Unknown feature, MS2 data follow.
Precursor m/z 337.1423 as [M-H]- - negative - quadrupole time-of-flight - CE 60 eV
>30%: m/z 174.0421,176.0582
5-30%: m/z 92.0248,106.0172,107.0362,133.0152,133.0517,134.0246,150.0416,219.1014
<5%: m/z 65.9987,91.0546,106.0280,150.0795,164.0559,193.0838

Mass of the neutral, [M-H]- basis: 337.1423 + 1.0073 = 338.1496 Da
Of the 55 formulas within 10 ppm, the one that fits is C17H18N6O2 (+1.3 ppm, RDBE 12).
Diagnostic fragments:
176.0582 C7H6N5O-, loss of C10H11NO
174.0421 C7H4N5O-, loss of C10H13NO
150.0416 C5H4N5O-, loss of C12H13NO
133.0152 C5HN4O-, loss of C12H16N2O
107.0362 C4H3N4-, loss of C13H14N2O2
Candidate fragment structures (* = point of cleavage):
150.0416 *N(*)c1nc(=O)c2cn[nH]c2[nH]1
133.0152 *c1nc(=O)c2cn[nH]c2[nH]1
Solution: 6-[4-(2-phenylacetyl)piperazin-1-yl]-1H,4H,7H-pyrazolo[3,4-d]pyrimidin-4-one (C17H18N6O2), SMILES O=C(Cc1ccccc1)N1CCN(c2nc(=O)c3cn[nH]c3[nH]2)CC1.
